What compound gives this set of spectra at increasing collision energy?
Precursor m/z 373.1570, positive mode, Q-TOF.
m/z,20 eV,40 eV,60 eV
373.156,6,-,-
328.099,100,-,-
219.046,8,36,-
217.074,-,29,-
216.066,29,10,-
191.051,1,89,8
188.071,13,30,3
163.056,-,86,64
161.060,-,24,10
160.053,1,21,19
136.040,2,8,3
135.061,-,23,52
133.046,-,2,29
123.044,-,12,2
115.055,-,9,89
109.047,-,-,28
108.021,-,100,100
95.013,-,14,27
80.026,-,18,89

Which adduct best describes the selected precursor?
[M+H]+
Which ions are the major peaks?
328.099 C18H15FNO4+; 219.046 C12H8FO3+; 191.051 C11H8FO2+; 188.071 C11H10NO2+; 163.056 C10H8FO+; 123.044 C7H7O2+; 109.047 C7H6F+; 95.013 C5H3O2+
Which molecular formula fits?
C20H21FN2O4
Library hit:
N-[2-(dimethylamino)-2-(furan-2-yl)ethyl]-5-[(4-fluorophenoxy)methyl]furan-2-carboxamide
Write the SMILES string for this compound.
CN(C)C(CNC(=O)c1ccc(COc2ccc(F)cc2)o1)c1ccco1
